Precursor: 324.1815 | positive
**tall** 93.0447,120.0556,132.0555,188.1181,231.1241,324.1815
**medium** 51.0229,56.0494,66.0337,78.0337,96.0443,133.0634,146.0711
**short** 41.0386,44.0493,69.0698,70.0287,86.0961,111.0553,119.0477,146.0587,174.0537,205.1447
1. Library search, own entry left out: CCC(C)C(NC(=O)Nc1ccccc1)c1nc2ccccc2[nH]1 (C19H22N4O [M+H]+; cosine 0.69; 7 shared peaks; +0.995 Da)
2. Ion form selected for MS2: [M+H]+
3. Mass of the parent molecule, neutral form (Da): 323.1746
4. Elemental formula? C18H21N5O
5. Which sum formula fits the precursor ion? C18H22N5O+
6. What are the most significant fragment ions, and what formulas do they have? 231.1241 C12H15N4O+, 188.1181 C11H14N3+, 133.0634 C7H7N3+, 132.0555 C7H6N3+, 120.0556 C6H6N3+
7. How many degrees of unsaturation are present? 11
8. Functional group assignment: urea, benzene ring, pyridine
9. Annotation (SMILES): CC(C)CC(NC(=O)Nc1ccccc1)c1nnc2ccccn12
10. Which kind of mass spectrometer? Orbitrap ID-X, MSn scans merged into one pseudo-MS2
11. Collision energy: stepped or merged NCE 20/30/40/60
